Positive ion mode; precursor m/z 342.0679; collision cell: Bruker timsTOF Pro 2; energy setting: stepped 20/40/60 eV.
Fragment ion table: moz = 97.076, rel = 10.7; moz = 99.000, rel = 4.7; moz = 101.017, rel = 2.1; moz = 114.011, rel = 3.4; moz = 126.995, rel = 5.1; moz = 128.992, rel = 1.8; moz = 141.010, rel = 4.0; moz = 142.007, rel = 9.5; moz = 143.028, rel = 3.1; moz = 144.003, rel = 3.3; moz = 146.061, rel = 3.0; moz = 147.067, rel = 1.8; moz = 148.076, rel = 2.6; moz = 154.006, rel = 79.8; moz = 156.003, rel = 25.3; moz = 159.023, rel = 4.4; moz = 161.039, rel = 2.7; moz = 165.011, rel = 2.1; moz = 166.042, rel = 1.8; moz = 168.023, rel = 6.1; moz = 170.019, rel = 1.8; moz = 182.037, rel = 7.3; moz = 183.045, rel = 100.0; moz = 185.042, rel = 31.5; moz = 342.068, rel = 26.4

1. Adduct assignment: [M+H]+
2. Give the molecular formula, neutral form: C14H16ClN3O3S
3. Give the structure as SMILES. Cc1nc(S(=O)(=O)N2CC(C)Oc3c(Cl)cccc32)cn1C
